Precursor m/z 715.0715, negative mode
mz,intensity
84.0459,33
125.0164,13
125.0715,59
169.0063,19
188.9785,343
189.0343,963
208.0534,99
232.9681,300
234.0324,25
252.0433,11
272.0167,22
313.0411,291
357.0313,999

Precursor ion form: [2M-H]-. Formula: C14H15ClN2O5S. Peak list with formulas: 232.9681 C8H6ClO4S-, 188.9785 C7H6ClO2S-, 125.0715 C6H9N2O-, 84.0459 C4H6NO-. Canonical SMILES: CCc1onc(C)c1NS(=O)(=O)c1cc(Cl)cc(C(=O)O)c1C. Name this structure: 5-chloro-3-[(5-ethyl-3-methyl-1,2-oxazol-4-yl)sulfamoyl]-2-methylbenzoic acid. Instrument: Bruker timsTOF Pro 2. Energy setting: 40 eV. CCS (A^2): 247.3.
